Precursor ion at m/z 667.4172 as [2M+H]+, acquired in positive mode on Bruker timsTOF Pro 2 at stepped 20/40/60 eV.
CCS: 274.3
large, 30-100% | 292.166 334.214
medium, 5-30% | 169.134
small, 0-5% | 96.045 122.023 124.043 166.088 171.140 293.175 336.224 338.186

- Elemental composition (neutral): C18H27N3O3
- Give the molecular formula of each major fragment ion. 334.214 C18H28N3O3+; 292.166 C15H22N3O3+; 169.134 C9H17N2O+
- RDB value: 7
- Known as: 4-[(2R,3R)-2-methyl-1-[5-(propan-2-yloxy)pyridine-3-carbonyl]pyrrolidin-3-yl]morpholine
- Candidate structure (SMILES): c1ncc(C(=O)N2CCC(N3CCOCC3)C2C)cc1OC(C)C
